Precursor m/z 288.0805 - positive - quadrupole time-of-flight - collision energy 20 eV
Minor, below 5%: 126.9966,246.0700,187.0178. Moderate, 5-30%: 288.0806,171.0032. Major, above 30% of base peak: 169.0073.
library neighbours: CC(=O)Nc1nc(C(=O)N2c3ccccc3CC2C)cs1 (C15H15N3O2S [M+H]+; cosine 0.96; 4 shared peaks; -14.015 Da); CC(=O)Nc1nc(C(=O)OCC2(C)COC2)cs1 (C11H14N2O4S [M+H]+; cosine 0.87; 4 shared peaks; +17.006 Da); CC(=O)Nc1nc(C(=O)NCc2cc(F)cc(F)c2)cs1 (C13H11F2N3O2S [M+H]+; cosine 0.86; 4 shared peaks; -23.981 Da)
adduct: [M+H]+
formula: C14H13N3O2S
precursor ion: C14H14N3O2S+
smiles: CC(=O)Nc1nc(C(=O)N2CCc3ccccc32)cs1
